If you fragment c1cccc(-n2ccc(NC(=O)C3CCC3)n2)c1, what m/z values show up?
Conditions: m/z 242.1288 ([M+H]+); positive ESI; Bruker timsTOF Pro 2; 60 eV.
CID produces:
# Tall
77.039 [C6H5+] / 89.039 / 91.055 / 106.066 / 116.050 / 117.057 / 142.053 [C9H6N2+]
# Medium
92.050 / 104.050 / 119.061 / 132.069 / 143.061 [C9H7N2+]
Collision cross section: 159.1
